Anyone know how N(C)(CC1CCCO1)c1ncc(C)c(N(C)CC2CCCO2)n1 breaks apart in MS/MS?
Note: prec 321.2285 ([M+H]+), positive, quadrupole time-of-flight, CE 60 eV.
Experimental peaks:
large	95.061,97.077,122.072,136.088,148.088,151.100,153.114,162.104,163.101,165.114,177.114,235.156,261.172
medium	109.077,124.087,175.099,189.114,191.131,205.146,237.172
